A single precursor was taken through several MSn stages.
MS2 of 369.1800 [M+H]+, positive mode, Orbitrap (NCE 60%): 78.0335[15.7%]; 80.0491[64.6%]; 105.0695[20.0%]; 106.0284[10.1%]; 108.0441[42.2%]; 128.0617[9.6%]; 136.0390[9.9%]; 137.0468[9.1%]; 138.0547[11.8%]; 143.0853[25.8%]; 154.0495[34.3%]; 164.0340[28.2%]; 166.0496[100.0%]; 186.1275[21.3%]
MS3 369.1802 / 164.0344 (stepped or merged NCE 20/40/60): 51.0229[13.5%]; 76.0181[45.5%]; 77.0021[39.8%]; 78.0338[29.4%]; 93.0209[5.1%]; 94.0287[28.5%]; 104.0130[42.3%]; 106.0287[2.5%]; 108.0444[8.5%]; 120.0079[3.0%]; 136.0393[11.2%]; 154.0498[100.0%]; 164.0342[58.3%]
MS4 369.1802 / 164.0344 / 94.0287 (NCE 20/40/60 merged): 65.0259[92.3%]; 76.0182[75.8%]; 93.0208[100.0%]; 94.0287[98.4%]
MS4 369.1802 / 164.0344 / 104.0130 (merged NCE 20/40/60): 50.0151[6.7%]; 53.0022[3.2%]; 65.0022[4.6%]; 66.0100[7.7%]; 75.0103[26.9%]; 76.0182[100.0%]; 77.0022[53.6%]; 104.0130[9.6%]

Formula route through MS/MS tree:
C21H25N2O4+, minus C13H19NO gives C8H6NO3+, minus C3H2O2 gives C5H4NO+
C21H25N2O4+, minus C13H19NO gives C8H6NO3+, minus C2H4O2 gives C6H2NO+
formula: C21H24N2O4
smiles: COC(=O)c1cncc(C(=O)N2CCC(C(O)c3ccccc3C)CC2)c1
